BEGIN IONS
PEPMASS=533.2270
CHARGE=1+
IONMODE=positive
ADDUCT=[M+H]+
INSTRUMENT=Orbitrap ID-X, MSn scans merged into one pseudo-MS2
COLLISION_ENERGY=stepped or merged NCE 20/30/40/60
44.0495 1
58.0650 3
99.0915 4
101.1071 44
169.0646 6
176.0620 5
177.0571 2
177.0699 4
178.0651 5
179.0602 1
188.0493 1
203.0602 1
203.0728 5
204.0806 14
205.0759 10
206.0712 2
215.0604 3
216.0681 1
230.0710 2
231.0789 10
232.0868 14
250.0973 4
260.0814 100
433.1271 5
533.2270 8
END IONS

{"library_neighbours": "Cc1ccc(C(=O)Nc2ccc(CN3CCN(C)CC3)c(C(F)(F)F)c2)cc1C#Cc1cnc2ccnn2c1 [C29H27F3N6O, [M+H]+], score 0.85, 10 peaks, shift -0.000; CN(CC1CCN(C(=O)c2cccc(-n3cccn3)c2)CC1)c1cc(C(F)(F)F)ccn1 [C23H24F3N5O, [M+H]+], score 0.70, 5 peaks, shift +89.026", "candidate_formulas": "C25H32F4N2O6 (+0.1 ppm), C29H27F3N6O (-0.2 ppm), C25H44Cl2F2OS2 (+3.5 ppm), C28H35Cl2FN4O (+4.8 ppm); 195 CHNOPSFCl formulas within 5 ppm", "formula": "C29H27F3N6O", "rdbe": "18", "groups": "amide, tertiary amine, benzene ring, pyridine, piperazine, pyrazole, trifluoromethyl", "smiles": "Cc1ccc(C(=O)Nc2ccc(CN3CCN(C)CC3)c(C(F)(F)F)c2)cc1C#Cc1cnc2[nH]ncc2c1"}
